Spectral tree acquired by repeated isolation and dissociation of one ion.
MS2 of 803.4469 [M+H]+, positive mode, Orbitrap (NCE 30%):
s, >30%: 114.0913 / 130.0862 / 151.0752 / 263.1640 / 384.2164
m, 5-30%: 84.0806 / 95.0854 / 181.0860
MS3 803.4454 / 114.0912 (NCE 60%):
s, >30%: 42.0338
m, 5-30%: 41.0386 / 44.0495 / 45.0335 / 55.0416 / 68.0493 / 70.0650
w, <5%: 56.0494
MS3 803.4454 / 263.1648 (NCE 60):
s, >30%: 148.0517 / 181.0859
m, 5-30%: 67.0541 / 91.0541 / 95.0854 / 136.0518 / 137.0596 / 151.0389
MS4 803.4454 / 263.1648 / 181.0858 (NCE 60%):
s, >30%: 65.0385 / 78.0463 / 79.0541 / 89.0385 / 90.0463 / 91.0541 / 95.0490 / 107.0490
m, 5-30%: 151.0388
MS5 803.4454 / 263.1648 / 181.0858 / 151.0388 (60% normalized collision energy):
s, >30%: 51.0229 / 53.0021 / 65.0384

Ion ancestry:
C46H63N2O10+, minus C40H51NO9 gives C6H12NO+
C46H63N2O10+, minus C30H40N2O7 gives C16H23O3+, minus C6H10 gives C10H13O3+, minus C2H6 gives C8H7O3+
formula: C46H62N2O10
smiles: COc1ccc(CCC(OC(=O)C2CCCCN2C(=O)C(c2cc(OC)c(OC)c(OC)c2)C2CCCCC2)c2cccc(OCCN3CCOCC3)c2)cc1OC
name: SAFit2
